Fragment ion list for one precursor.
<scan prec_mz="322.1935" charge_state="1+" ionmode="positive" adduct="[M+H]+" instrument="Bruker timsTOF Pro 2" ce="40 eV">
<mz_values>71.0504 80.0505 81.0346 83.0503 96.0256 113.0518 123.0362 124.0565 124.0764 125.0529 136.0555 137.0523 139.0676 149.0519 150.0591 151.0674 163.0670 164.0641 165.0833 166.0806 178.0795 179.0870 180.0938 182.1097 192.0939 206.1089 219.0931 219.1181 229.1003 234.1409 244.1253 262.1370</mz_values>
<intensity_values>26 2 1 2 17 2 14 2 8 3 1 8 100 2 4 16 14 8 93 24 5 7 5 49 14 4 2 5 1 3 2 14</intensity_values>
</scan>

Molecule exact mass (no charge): 321.1853
Formula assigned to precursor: C17H25FN3O2+
Interpreted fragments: 182.1097 C9H13FN3+; 166.0806 C8H9FN3+; 165.0833 C9H10FN2+; 151.0674 C8H8FN2+; 139.0676 C7H8FN2+; 123.0362 C6H4FN2+; 96.0256 C5H3FN+; 71.0504 C4H7O+
What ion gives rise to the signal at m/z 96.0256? C5H3FN+
The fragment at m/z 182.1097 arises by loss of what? C8H12O2
Which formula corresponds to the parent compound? C17H24FN3O2
In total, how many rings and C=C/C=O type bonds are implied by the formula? 7
Structural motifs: amide, aniline nitrogen, pyridine, piperazine, aryl fluoride
Best-matching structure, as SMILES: CC(C)OC1(C(=O)N2CCN(c3cccc(F)n3)CC2)CCC1
